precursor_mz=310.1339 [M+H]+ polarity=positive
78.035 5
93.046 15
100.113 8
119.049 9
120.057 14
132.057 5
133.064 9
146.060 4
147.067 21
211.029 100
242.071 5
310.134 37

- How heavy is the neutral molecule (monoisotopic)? 309.1259
- Formula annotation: C13H19N5O2S
- What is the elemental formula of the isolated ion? C13H20N5O2S+
- Putative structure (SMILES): CC(C1CC1)N(C)S(=O)(=O)NCc1nnc2ccccn12
- Molecule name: (1-cyclopropylethyl)(methyl)[({[1,2,4]triazolo[4,3-a]pyridin-3-yl}methyl)sulfamoyl]amine
- MS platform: Bruker timsTOF Pro 2
- CE: 20/40/60 eV combined
- CCS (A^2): 170.2
